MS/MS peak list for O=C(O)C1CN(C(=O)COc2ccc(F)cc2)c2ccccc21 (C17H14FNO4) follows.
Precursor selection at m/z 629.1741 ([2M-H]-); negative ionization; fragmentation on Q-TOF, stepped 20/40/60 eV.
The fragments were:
m/e: 111.0254 119.0500 212.0886 270.0937 314.0836
intensity: 36 6 19 100 39
